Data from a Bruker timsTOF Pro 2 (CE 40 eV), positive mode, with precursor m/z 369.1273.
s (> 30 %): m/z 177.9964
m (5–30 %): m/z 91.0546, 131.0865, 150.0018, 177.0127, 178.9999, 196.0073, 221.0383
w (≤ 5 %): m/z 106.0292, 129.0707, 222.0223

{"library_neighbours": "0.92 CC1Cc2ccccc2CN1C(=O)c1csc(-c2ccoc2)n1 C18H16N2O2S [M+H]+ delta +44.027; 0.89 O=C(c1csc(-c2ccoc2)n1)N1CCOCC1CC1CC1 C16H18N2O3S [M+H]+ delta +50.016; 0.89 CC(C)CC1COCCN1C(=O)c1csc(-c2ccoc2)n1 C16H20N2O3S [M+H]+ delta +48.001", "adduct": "[M+H]+", "neutral_mass": "368.1195", "candidate_formulas": "C14H19F3N2O6 (+1.4 ppm), C20H20N2O3S (+1.5 ppm), C10H21F4N4O4P (-9.9 ppm); 115 CHNOPSFCl formulas within 10 ppm", "formula": "C20H20N2O3S", "smiles": "O=C(c1csc(-c2ccoc2)n1)N1CCOC(CCc2ccccc2)C1"}
